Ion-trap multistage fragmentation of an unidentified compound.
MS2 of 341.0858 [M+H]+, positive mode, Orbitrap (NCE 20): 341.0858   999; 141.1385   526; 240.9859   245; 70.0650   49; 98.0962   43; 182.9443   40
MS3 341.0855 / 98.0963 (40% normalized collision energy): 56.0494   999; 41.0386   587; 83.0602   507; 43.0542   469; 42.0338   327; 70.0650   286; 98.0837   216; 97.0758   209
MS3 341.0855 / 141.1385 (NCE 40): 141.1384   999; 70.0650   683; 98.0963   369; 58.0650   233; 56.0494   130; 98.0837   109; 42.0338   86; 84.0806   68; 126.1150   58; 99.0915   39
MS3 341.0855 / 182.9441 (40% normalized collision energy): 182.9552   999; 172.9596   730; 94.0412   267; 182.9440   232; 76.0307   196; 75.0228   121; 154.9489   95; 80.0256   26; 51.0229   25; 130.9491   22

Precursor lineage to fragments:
C15H22BrN2O2+, minus C9H10BrNO2 gives C6H12N+
C15H22BrN2O2+, minus C7H5BrO2 gives C8H17N2+
C15H22BrN2O2+, minus C8H18N2O gives C7H4BrO+
- Best-fit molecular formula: C15H21BrN2O2
- Any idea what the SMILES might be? CC(CN1CCN(C)CC1)OC(=O)c1cccc(Br)c1
